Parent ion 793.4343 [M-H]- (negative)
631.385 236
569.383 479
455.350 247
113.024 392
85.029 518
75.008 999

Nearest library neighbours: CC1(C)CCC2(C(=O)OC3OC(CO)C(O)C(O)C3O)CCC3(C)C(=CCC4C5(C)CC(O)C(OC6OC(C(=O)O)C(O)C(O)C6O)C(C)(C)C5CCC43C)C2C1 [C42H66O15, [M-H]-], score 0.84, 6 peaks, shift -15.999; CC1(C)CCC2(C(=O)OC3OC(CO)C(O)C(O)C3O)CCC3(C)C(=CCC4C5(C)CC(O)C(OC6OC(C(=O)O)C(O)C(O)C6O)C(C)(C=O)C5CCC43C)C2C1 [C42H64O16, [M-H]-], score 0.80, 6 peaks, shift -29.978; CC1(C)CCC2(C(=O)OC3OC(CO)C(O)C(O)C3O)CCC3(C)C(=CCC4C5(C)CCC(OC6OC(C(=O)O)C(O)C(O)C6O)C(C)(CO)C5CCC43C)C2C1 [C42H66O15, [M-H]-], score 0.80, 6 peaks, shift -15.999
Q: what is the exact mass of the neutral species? 794.4453
Write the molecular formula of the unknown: C42H66O14
Indicative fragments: 113.024 = hexuronic-acid or hexose ring fragment
Ontology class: Terpene glycosides
What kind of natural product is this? Terpenoids; Triterpenoids; Oleanane triterpenoids
Name: Wedelin
Putative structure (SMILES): CC1(C)CCC2(C(=O)OC3OC(CO)C(O)C(O)C3O)CCC3(C)C(=CCC4C5(C)CCC(OC6OC(C(=O)O)C(O)C(O)C6O)C(C)(C)C5CCC43C)C2C1
Name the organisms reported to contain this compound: Panax japonicus, Chenopodium quinoa and 4 more
Which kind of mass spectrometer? Orbitrap ID-X
CE: NCE 45
